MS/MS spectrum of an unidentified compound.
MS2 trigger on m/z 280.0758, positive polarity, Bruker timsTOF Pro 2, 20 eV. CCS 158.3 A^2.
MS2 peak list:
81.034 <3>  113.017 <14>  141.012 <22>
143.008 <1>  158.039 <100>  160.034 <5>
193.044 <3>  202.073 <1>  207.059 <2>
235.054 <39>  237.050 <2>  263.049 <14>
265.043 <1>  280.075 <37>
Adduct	[M+H]+
Formula	C12H13N3O3S
Groups	amide, furan, thiazole
Smiles	NC(=O)Cc1csc(NC(=O)CCc2ccco2)n1
